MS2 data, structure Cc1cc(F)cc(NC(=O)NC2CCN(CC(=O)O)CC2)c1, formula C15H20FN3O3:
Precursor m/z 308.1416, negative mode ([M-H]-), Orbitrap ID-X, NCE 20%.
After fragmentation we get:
mz <- c(41.9981, 124.0563, 140.0712, 157.0976, 183.0769, 308.1411)
intensity <- c(3, 7, 6, 100, 40, 17)
assignment <- c("CNO-", "C7H7FN-", "C7H10NO2-", "C7H13N2O2-", "C8H11N2O3-", "C15H19FN3O3-")
